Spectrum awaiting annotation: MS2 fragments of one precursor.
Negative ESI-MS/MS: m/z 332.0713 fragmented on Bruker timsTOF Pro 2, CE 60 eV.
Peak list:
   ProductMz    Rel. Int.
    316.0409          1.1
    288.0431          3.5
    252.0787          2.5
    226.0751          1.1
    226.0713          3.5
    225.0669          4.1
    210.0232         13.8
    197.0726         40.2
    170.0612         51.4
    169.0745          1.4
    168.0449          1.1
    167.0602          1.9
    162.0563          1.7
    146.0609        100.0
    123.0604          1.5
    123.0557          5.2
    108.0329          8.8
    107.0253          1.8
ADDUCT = [M-H]-
FORMULA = C15H15N3O4S
GROUPS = lactam; methoxy; aniline nitrogen; sulfonamide; benzene ring; pyridine
NAME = N-(5-methoxypyridin-3-yl)-2-oxo-1,2,3,4-tetrahydroquinoline-6-sulfonamide
SMILES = COc1cncc(NS(=O)(=O)c2ccc3c(c2)CCC(=O)N3)c1
